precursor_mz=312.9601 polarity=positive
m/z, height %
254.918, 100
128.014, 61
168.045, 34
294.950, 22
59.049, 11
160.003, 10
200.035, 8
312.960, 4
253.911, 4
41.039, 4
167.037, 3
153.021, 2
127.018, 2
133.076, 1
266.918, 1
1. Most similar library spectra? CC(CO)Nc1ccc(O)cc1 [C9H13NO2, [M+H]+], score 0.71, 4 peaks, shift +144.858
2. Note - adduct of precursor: [M+H]+
3. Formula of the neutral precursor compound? C8H10ClIN2O
4. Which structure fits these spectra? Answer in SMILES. CC(CO)Nc1cc(I)c(Cl)cn1
5. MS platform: Orbitrap ID-X
6. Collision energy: NCE 45%
